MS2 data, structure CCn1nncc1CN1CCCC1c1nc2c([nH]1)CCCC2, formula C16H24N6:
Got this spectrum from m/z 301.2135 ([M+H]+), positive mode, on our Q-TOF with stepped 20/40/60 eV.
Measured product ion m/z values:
123.0925 100 C7H11N2+
151.1240 53 C9H15N2+
163.1238 38 C10H15N2+
175.1239 71 C11H15N2+
179.1299 38 C9H15N4+
204.1505 44 C12H18N3+
273.2080 48
301.2135 88 C16H25N6+
Ion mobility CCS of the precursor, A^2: 168.8
